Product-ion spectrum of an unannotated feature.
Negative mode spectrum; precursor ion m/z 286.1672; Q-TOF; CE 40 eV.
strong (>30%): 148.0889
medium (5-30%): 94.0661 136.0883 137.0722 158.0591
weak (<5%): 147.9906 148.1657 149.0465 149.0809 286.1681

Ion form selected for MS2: [M-H]-
Assignment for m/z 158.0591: C10H8NO-
State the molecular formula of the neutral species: C15H21N5O
Structure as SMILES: c1cc(C)c(C(=O)N2CCCCC2c2n[nH]c(C)n2)n1C
